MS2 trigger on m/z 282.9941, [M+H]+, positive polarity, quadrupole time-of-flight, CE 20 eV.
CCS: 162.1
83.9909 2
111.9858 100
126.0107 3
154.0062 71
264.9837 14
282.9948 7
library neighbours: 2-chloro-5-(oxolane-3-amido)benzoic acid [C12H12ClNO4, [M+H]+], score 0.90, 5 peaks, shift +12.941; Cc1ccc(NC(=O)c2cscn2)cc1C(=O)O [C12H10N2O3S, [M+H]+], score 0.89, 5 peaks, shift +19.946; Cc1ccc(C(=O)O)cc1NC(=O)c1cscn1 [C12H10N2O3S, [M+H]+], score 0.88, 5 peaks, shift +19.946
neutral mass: 281.9866
candidate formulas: C11H7ClN2O3S (+0.8 ppm), C9H9ClFO5P (+2.9 ppm), C8H11Cl2F3OS (+3.0 ppm), C7H7ClN2O8 (-8.0 ppm), C11H7ClF4S (-8.8 ppm); 59 CHNOPSFCl formulas within 10 ppm
formula: C11H7ClN2O3S
precursor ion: C11H8ClN2O3S+
neutral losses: H2O (water) to 264.9837
groups: carboxylic acid, amide, benzene ring, thiazole, aryl chloride
name: 3-chloro-5-(1,3-thiazole-4-amido)benzoic acid
smiles: O=C(O)c1cc(Cl)cc(NC(=O)c2cscn2)c1
